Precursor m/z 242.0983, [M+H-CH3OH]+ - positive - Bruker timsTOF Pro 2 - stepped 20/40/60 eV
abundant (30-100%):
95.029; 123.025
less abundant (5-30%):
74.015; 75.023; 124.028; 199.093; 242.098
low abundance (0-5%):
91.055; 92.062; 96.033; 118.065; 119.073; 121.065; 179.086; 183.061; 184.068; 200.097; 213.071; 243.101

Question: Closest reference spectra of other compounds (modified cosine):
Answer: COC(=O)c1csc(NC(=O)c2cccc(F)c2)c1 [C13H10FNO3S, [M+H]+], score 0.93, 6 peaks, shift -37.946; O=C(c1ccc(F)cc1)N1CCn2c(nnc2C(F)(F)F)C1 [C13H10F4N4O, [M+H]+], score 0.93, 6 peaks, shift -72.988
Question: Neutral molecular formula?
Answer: C16H16FNO2
Question: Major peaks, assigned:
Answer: 123.025 C7H4FO+, 95.029 C6H4F+, 75.023 C6H3+
Question: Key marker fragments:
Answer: 91.055 = benzyl/tropylium
Question: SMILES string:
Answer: COCc1cccc(CNC(=O)c2ccc(F)cc2)c1
